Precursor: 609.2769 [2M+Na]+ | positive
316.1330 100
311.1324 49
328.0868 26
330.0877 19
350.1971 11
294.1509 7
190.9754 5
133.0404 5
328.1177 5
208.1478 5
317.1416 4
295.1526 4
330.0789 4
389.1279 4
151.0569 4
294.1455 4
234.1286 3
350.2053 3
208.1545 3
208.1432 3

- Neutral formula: C16H20FNO3
- Fragment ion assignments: 234.1286 C14H17FNO+
- Canonical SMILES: c1(C(=O)N2CCCCC2CC(=O)O)cc(F)ccc1CC
- MS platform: Bruker timsTOF Pro 2
- Energy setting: stepped 20/40/60 eV
- Collision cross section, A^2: 284.5
